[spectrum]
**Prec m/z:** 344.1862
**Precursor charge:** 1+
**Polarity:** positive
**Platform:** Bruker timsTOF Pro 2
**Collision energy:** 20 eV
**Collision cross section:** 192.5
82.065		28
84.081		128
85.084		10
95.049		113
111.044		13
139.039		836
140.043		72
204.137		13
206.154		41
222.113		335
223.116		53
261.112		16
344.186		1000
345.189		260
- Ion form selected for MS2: [M+H]+
- So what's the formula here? C20H25NO4
- Annotation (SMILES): Cc1ccc(C)c(OC2CCN(Cc3cc(C)c(C(=O)O)o3)CC2)c1
- Annotated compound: 5-{[4-(2,5-dimethylphenoxy)piperidin-1-yl]methyl}-3-methylfuran-2-carboxylic acid
